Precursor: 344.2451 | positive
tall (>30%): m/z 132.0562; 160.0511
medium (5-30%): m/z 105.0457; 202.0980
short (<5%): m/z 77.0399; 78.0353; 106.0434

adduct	[M+H]+
candidate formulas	C19H29N5O (+1.8 ppm), C19H37NS2 (+3.2 ppm), C13H31F2N5O3 (-4.9 ppm), C18H33NO5 (+5.7 ppm), C19H34FNOS (+9.6 ppm); 11 CHNOPSFCl formulas within 10 ppm
formula	C19H29N5O
groups	amide; tertiary amine; pyridine; piperazine; pyrazole
smiles	Cc1nc2c(cnn2C(C)C)cc1C(=O)N1CCN(C(C)(C)C)CC1
instrument	Bruker timsTOF Pro 2
collision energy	60 eV
ccs	196.7
